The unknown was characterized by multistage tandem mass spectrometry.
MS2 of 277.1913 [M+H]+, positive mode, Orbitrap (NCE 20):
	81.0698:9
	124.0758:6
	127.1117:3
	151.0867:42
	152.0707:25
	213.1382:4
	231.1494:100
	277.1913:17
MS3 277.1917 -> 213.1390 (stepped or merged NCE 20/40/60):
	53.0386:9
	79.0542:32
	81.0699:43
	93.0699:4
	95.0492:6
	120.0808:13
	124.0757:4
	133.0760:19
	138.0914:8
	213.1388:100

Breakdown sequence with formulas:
C16H25N2O2+ -(C2H8O2)-> C14H17N2+
Neutral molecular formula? C16H24N2O2
In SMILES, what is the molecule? CCOC1CCCCC1NC(=O)c1ncc(C)cc1C
